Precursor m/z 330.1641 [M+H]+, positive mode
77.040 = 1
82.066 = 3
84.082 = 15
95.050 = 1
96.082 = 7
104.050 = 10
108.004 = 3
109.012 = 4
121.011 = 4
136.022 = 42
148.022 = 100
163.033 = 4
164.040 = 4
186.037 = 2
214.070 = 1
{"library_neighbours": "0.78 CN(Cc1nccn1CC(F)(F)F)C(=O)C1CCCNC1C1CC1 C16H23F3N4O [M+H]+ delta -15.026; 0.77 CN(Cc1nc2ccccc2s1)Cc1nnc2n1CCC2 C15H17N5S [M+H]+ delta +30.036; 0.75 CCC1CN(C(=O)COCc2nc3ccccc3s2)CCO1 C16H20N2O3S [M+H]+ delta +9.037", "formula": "C18H23N3OS", "smiles": "O=C(NCC1CC1)C1(NCc2nc3ccccc3s2)CCCC1", "instrument": "Bruker timsTOF Pro 2", "collision_energy": "60 eV", "ccs": "181.8"}
